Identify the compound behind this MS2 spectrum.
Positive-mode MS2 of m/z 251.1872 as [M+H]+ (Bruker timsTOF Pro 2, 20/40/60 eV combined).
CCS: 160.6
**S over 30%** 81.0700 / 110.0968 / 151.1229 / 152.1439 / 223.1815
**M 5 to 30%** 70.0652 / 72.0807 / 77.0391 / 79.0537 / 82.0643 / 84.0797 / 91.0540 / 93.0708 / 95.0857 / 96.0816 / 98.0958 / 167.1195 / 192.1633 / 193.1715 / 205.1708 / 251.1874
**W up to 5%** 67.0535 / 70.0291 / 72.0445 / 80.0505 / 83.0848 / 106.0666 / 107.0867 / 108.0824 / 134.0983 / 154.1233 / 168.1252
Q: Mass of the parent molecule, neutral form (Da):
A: 250.1794
Q: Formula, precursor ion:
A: C13H23N4O+
Q: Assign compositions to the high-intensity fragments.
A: 152.1439 C10H18N+; 110.0968 C7H12N+; 98.0958 C6H12N+; 96.0816 C6H10N+; 95.0857 C7H11+; 81.0700 C6H9+; 79.0537 C6H7+; 77.0391 C6H5+
Q: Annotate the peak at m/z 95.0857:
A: C7H11+
Q: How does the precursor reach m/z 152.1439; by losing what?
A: C3H5N3O
Q: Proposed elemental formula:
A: C13H22N4O
Q: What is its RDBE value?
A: 5
Q: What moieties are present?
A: alcohol, secondary amine
Q: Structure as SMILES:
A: C=C(C)CNC1CCCCC1n1cc(CO)nn1
Q: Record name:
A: {1-[(1R,2S)-2-[(2-methylprop-2-en-1-yl)amino]cyclohexyl]-1H-1,2,3-triazol-4-yl}methanol
